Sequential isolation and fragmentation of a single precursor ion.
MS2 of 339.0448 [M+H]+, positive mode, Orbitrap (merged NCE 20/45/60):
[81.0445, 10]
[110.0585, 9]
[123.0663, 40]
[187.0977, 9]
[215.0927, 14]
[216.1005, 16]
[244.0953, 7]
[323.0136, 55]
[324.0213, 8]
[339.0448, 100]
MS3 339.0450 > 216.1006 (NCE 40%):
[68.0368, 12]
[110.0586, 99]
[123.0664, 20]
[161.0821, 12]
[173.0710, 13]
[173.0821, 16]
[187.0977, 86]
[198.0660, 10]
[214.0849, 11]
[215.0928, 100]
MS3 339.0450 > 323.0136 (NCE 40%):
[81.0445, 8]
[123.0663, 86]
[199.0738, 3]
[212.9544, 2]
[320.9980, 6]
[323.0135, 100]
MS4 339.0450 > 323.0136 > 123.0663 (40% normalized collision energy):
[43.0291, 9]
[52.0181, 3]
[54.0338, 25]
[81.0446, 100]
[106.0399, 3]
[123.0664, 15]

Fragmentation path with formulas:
C13H16BrN4O2+ -(C2H4BrO)-> C11H12N4O+
C13H16BrN4O2+ -(CH4)-> C12H12BrN4O2+ -(C7H5BrO2)-> C5H7N4+
{"formula": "C13H15BrN4O2", "smiles": "c1(N)ncc(Cc2cc(Br)c(OC)c(OC)c2)c(N)n1"}
